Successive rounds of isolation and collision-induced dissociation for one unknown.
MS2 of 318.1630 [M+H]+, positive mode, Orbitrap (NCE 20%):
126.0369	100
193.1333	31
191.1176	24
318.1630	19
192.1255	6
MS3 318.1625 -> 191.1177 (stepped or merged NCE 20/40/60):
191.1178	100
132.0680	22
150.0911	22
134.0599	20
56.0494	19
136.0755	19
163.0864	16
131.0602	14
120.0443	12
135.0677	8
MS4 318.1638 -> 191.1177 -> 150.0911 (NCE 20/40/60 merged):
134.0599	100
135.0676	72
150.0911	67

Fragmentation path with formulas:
C17H24N3OS+ -(C6H9NS)-> C11H15N2O+ -(C2H3N)-> C9H12NO+
Predicted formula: C17H23N3OS. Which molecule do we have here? 1-[(2,4-dimethyl-1,3-thiazol-5-yl)methyl]-4-(2-methoxyphenyl)piperazine. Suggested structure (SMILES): COc1ccccc1N1CCN(Cc2sc(C)nc2C)CC1.
